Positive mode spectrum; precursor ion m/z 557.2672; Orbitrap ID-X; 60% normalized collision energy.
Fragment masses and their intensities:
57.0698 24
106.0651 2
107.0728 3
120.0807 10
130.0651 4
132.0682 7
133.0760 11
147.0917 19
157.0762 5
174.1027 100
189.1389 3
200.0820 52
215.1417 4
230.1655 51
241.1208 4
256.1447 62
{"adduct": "[M+H]+", "formula": "C31H33FN6O3", "class": "Pyrazoles", "smiles": "c12ccc(Oc3ccc(F)cc3CNC(=O)Nc3cc(C(C)(C)C)nn3-c3ccc(C)cc3)cc1cnn2CCO", "name": "Pexmetinib"}
